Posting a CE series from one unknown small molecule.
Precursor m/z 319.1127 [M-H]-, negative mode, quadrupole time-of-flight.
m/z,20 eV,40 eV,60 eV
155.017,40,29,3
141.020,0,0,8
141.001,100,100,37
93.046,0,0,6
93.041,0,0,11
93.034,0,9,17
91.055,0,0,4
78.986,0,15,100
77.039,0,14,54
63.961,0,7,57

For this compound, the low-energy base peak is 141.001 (C6H5O2S-) and the high-energy base peak is 78.986 (CH3O2S-).
Which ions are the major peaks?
155.017 C7H7O2S-, 141.001 C6H5O2S-, 93.034 C6H5O-, 78.986 CH3O2S-, 77.039 C6H5-, 63.961 O2S-
Which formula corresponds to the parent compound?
C16H20N2O3S
Structural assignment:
C(CC)(CS(=O)(=O)c1ccccc1)NC(=O)c1cccn1C
